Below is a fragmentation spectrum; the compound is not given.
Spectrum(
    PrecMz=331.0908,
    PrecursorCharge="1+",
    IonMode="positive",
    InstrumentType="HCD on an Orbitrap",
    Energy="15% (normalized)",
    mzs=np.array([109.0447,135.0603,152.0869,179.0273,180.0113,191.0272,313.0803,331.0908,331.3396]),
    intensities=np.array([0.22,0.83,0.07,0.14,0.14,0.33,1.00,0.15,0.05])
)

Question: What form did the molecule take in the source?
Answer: [M+H]+
Question: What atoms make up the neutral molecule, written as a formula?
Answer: C17H15FN2O2S
Question: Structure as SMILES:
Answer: O=C(NCC(CO)c1ccc(F)cc1)c1nsc2ccccc12
